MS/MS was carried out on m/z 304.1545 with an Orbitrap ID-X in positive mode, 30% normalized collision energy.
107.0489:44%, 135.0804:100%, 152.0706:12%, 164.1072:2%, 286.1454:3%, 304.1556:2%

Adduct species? [M+H]+
Neutral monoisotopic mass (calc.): 303.1471
Formula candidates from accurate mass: C17H21NO4 (+0.5 ppm), C10H21N7O2S (-1.7 ppm), C14H22FNO5 (-3.2 ppm); 12 CHNOPSFCl formulas within 5 ppm
Chemical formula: C17H21NO4
Diagnostic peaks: 107.0489 = hydroxybenzyl
Class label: Benzene and substituted derivatives / Phenethylamines
Connectivity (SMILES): CC(Cc1ccc(O)cc1)NCC(O)c1cc(O)cc(O)c1
Which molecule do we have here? fenoterol
